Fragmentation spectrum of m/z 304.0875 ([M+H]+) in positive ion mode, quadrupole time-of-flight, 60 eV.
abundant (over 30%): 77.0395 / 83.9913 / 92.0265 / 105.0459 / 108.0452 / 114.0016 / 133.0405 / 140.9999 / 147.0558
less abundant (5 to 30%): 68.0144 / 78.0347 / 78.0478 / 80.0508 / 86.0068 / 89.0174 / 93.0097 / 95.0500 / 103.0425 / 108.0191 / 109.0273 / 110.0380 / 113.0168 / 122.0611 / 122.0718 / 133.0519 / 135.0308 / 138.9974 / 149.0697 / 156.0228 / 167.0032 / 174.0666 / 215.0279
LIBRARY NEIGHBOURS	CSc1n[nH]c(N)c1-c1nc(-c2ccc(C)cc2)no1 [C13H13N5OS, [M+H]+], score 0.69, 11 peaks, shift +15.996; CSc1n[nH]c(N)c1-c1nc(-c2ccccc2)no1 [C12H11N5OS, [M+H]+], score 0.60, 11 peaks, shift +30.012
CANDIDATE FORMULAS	C7H12F3N5O5 (+3.9 ppm), C13H13N5O2S (+4.1 ppm), C10H19F2NO3S2 (+9.2 ppm); 52 CHNOPSFCl formulas within 10 ppm
FORMULA	C13H13N5O2S
FRAGMENTS	147.0558 C8H7N2O+; 135.0308 C5H3N4O+; 133.0405 C7H5N2O+; 95.0500 C6H7O+; 77.0395 C6H5+
SMILES	COc1ccc(-c2noc(-c3c(SC)n[nH]c3N)n2)cc1
